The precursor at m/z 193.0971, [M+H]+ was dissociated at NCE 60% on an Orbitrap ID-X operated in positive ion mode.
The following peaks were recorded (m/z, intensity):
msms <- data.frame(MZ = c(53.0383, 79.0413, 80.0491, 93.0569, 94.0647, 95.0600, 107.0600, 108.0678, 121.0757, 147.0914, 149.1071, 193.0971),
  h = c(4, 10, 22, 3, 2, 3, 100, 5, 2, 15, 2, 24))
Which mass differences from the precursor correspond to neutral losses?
CH2O2 (formic acid (or H2O + CO)) to 147.0914
What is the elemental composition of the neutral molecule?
C10H12N2O2
Degrees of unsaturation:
6
Candidate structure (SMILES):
O=C(O)C1CCN(c2ccncc2)C1
